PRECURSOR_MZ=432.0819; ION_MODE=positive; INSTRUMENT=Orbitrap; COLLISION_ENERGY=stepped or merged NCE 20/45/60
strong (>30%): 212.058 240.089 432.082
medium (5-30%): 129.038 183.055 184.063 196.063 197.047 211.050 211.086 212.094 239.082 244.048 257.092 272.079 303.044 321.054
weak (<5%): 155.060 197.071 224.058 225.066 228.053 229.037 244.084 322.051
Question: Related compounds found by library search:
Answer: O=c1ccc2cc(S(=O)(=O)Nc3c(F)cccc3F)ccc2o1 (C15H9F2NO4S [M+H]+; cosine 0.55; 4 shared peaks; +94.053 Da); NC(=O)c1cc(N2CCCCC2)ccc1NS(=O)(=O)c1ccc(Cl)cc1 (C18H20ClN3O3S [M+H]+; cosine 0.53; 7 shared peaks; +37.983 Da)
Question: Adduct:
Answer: [M+H]+
Question: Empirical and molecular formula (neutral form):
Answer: C20H15F2N3O4S
Question: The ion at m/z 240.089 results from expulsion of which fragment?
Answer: C6H4F2NO2S
Question: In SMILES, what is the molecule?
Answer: CCN1C(=O)c2cc(S(=O)(=O)Nc3cc(F)ccc3F)ccc2Oc2cccnc21
